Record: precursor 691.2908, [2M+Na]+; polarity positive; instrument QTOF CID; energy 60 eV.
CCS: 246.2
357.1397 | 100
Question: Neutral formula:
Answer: C15H21F3N2O3
Question: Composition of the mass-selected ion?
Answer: C30H42F6N4NaO6+
Question: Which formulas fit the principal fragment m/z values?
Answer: 357.1397 C15H21F3N2NaO3+
